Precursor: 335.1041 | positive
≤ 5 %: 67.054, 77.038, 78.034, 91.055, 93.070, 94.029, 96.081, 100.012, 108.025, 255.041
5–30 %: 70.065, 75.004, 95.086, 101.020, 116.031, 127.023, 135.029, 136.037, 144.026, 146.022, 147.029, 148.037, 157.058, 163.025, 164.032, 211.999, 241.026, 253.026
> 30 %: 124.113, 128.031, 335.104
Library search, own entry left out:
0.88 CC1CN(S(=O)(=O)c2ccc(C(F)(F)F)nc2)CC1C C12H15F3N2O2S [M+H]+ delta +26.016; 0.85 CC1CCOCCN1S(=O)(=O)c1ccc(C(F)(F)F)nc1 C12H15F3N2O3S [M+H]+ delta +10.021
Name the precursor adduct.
[M+H]+
Possible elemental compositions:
C14H17F3N2O2S (+1.6 ppm), C11H15F5N2O4 (+4.9 ppm), C15H18F3O3P (+6.8 ppm); 90 CHNOPSFCl formulas within 10 ppm
Molecular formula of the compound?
C14H17F3N2O2S
What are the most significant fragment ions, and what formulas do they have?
253.026 C8H8F3N2O2S+, 211.999 C6H5F3NO2S+, 148.037 C6H5F3N+, 146.022 C6H3F3N+, 128.031 C6H4F2N+, 124.113 C8H14N+, 95.086 C7H11+, 70.065 C4H8N+
Structure, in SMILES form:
CN(CC1CC=CCC1)S(=O)(=O)c1ccc(C(F)(F)F)nc1
Instrument:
Bruker timsTOF Pro 2
Which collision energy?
stepped 20/40/60 eV
Collision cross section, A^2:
172.9
